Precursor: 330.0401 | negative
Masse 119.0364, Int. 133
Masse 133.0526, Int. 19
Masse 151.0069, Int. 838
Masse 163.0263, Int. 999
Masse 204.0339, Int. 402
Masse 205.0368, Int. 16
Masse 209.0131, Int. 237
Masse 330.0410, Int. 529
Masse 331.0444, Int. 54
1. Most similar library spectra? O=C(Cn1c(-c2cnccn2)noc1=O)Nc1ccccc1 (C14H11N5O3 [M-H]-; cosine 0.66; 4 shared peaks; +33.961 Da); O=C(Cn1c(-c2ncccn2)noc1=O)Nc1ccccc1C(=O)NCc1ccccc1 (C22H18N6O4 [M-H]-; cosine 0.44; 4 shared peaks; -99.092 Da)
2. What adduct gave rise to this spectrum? [M-H]-
3. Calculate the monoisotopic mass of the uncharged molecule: 331.0472
4. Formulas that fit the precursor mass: C14H10ClN5O3 (+0.5 ppm), C10H8F3N7OS (+3.2 ppm), C12H14F5NS2 (-4.2 ppm); 89 CHNOPSFCl formulas within 10 ppm
5. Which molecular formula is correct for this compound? C14H10ClN5O3
6. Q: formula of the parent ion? C14H9ClN5O3-
7. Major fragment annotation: 163.0263 C6H3N4O2-, 119.0364 C5H3N4-
8. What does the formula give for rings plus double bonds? 12
9. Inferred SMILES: n1cccnc1-c1noc(=O)n1CC(=O)Nc1ccccc1Cl
10. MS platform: Bruker timsTOF Pro 2
11. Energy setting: 20 eV
12. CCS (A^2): 165.9
